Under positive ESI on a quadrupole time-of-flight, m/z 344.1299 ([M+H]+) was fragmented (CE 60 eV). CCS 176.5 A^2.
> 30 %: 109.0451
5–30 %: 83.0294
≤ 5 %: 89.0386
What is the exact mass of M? 343.1220. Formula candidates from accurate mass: C19H18FNO4 (+1.9 ppm), C7H18F5N7OS (+3.7 ppm), C10H22ClN5O6 (-9.4 ppm); 66 CHNOPSFCl formulas within 10 ppm. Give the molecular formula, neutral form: C19H18FNO4. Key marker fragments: 109.0451 = fluorobenzyl. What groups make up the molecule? carboxylic acid; amide; benzene ring; pyrrolidine; aryl fluoride. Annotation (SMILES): C(=O)(c1ccccc1OCc1ccc(F)cc1)N1CCC(C(=O)O)C1. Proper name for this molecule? 1-{2-[(4-fluorophenyl)methoxy]benzoyl}pyrrolidine-3-carboxylic acid.
